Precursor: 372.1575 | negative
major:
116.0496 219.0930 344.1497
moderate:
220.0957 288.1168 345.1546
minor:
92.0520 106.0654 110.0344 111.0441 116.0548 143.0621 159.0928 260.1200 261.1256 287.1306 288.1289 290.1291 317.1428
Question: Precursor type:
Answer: [M-H]-
Question: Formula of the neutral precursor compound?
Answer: C20H19N7O
Question: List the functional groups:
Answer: amide; benzene ring; pyrazole
Question: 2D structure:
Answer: CN(Cc1cn(-c2ccccc2)nc1-c1ccccc1)C(=O)Cn1cnnn1
Question: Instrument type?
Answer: Bruker timsTOF Pro 2
Question: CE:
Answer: 20/40/60 eV combined
Question: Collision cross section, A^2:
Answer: 197.2
